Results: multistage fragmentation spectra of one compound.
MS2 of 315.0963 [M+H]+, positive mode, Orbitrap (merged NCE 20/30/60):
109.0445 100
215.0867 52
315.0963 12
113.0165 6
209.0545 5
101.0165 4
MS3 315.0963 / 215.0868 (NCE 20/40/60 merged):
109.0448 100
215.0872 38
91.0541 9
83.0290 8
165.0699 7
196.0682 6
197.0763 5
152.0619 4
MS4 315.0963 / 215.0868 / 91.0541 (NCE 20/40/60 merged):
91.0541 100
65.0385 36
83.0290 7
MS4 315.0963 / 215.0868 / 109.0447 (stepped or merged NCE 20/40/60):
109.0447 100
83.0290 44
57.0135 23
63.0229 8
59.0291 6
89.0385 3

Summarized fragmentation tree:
C17H16FN2OS+, minus C3H4N2S gives C14H12FO+, minus C7H5FO gives C7H7+
C17H16FN2OS+, minus C3H4N2S gives C14H12FO+, minus C7H6O gives C7H6F+
Which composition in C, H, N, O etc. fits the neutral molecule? C17H15FN2OS. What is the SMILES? Fc1ccccc1COc1ccccc1CNc1nccs1.
